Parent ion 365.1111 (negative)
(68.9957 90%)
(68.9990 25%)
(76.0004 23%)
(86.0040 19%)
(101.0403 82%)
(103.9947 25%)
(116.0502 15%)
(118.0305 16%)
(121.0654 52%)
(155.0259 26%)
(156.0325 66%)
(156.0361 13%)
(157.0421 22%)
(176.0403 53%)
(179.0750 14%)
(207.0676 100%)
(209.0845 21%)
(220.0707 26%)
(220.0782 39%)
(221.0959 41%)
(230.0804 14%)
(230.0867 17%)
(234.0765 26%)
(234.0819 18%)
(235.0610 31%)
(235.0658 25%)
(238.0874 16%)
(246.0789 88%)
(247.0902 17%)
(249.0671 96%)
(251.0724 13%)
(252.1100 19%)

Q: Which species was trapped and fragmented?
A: [M-H]-
Q: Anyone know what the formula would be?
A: C18H17F3N2O3
Q: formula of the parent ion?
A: C18H16F3N2O3-
Q: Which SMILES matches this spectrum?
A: COCc1ccc(C(=O)Nc2ccccc2C(=O)NCC(F)(F)F)cc1
Q: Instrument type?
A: Bruker timsTOF Pro 2
Q: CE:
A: 60 eV
Q: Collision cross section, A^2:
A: 183.0
